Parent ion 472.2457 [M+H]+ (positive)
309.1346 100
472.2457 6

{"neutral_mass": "471.2383", "formula": "C26H29N7O2", "fragments": "309.1346 C17H17N4O2+", "rdbe": "16", "smiles": "Cc1cc(C)cc(-n2ccn3c(CCCC(=O)N4CCN(c5ccccn5)CC4)nnc3c2=O)c1", "instrument": "Orbitrap ID-X", "collision_energy": "30% (normalized)"}
